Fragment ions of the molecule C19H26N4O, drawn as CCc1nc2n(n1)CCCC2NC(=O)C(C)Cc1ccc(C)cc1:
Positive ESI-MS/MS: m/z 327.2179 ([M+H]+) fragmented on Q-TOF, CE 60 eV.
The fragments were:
(77.039 | 8) (C6H5+) | (79.055 | 8) (C6H7+) | (83.061 | 2) | (103.055 | 7) (C8H7+) | (105.070 | 100) (C8H9+) | (150.103 | 17) (C8H12N3+)
Ion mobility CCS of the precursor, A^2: 173.9
